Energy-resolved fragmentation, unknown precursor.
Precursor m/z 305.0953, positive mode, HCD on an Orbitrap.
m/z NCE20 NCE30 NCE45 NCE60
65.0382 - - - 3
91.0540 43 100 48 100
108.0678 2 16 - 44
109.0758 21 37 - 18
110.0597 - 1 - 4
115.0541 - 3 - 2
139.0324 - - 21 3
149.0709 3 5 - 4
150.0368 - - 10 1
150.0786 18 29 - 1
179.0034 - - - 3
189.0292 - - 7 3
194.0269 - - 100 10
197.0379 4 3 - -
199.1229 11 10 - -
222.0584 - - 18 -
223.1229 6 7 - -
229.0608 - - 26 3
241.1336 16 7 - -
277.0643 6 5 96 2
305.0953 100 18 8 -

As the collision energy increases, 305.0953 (C15H17N2O3S+) gives way to 91.0540 (C7H7+) as the dominant ion.
- Precursor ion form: [M+H]+
- Fragmentation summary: 194.0269 C9H8NO2S+; 150.0786 C8H10N2O+; 109.0758 C6H9N2+; 108.0678 C6H8N2+; 91.0540 C7H7+
- State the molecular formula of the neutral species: C15H16N2O3S
- SMILES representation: Cc1ccnc(NC(=O)CS(=O)(=O)Cc2ccccc2)c1
